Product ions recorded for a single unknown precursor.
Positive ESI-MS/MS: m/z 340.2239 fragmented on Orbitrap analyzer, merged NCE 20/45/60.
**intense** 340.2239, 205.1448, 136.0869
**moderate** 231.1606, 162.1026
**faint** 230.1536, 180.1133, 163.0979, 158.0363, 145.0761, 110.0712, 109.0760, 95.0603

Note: [M+H]+ assumed; M = 340.2239 - 1.0073 = 339.2166 Da.
Candidates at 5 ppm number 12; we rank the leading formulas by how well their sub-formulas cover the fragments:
C15H26FN7O -4.9 ppm, 99%
C18H25N7 -1.5 ppm, 97%
C17H29N3O4 +2.4 ppm, 53%
Fragment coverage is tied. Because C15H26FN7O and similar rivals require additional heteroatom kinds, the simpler C18H25N7 is chosen (-1.5 ppm; RDBE 10).
How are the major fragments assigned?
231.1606 C13H19N4+, loss of C5H7N3
205.1448 C11H17N4+, loss of C7H9N3
162.1026 C9H12N3+, loss of C9H14N4
136.0869 C7H10N3+, loss of C11H16N4
Proposed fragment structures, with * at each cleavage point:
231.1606 *CCN(CC*)c1nc(C)cc(N2CCCC2)n1
162.1026 *c1nc(C)cc(N2CCCC2)n1
Our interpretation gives 4-methyl-2-[4-(6-methylpyridazin-3-yl)piperazin-1-yl]-6-(pyrrolidin-1-yl)pyrimidine (C18H25N7): Cc1ccc(N2CCN(c3nc(C)cc(N4CCCC4)n3)CC2)nn1
